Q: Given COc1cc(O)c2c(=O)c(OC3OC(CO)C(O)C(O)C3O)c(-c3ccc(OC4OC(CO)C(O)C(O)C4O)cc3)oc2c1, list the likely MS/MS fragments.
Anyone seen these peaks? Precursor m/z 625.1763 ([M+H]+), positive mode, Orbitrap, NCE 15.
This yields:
ProductMz  Rel. Int.  annotation
463.1227  100  C22H23O11+
301.0707  95  C16H13O6+
145.0491  16  C6H9O4+
85.0280  14  C4H5O2+
127.0384  5  C6H7O3+
97.0281  4  C5H5O2+
163.0600  2  C6H11O5+
